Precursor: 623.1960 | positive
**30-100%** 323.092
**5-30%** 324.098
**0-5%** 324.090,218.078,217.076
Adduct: [2M+Na]+
Formula: C15H13FN4O2
Instrument: Bruker timsTOF Pro 2
Collision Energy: 40 eV
Ccs: 233.3
